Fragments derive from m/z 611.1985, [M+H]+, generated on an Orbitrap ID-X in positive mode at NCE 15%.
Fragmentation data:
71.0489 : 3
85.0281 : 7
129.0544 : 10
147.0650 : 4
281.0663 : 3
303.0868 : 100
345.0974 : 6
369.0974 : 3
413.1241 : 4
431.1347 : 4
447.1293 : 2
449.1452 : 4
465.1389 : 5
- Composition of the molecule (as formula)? C28H34O15
- Ontology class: Flavonoids / Flavonoid glycosides
- Structure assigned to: Neohesperidin
- Output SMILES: COc1ccc(C2CC(=O)c3c(O)cc(OC4OC(CO)C(O)C(O)C4OC4OC(C)C(O)C(O)C4O)cc3O2)cc1O
